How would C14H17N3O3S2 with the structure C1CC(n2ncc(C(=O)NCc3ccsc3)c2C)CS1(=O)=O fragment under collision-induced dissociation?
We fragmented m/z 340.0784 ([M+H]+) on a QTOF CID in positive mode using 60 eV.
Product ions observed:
Big peaks:
97.0108
Mid-size peaks:
109.0398 119.0167 122.0722 134.0721
Small peaks:
99.0059 110.0732 177.1141
